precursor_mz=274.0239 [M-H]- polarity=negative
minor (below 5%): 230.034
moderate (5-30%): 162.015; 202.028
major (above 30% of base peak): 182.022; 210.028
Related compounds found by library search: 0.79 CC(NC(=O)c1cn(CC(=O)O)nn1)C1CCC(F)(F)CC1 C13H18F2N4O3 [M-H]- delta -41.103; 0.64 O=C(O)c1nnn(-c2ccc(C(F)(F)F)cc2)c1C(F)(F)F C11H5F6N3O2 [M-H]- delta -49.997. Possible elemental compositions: C8H16ClFNO2PS (-0.1 ppm), C10H5F4N3O2 (-2.2 ppm), C6H12F2N3O3PS (+2.4 ppm); 20 CHNOPSFCl formulas within 5 ppm. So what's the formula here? C10H5F4N3O2. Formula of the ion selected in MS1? C10H4F4N3O2-. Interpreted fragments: 230.034 C9H4F4N3-, 210.028 C9H3F3N3-. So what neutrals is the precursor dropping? CO2 (carbon dioxide) to 230.034. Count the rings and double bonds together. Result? 8. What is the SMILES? O=C(O)c1nnn(-c2ccccc2F)c1C(F)(F)F. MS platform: Orbitrap ID-X. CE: 15% (normalized).
